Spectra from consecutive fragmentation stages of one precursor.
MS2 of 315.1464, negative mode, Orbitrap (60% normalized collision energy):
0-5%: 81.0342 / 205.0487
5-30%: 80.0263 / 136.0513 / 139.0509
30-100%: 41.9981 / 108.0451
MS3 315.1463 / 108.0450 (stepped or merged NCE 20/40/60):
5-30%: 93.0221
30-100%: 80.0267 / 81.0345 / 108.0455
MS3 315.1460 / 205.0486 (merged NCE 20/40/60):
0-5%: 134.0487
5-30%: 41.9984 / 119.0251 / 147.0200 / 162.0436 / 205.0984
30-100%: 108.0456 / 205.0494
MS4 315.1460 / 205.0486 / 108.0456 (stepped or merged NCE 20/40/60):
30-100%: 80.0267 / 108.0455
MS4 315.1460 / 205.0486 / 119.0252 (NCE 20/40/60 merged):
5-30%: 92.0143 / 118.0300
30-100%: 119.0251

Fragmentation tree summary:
C16H19N4O3-, minus C10H13N3O2 gives C6H6NO-
{"adduct": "[M-H]-", "formula": "C16H20N4O3", "smiles": "CC(C)C(NC(=O)c1cccc(=O)n1C)c1nc(C2CC2)no1"}
